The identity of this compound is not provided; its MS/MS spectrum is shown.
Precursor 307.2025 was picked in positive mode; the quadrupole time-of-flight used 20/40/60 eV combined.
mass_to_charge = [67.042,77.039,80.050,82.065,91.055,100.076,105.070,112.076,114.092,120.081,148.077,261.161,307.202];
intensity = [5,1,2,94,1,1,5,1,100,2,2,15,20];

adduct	[M+H]+
neutral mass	306.1943
precursor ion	C17H27N2O3+
fragments	261.161 C15H21N2O2+; 114.092 C6H12NO+; 82.065 C5H8N+
neutral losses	C2H6O (ethanol) to 261.161
formula	C17H26N2O3
rdbe	6
groups	amide, methoxy, tertiary amine, benzene ring, pyrrolidine
name	(2S,4S)-N-{[2-(ethoxymethyl)phenyl]methyl}-4-methoxy-1-methylpyrrolidine-2-carboxamide
smiles	CCOCc1ccccc1CNC(=O)C1CC(OC)CN1C
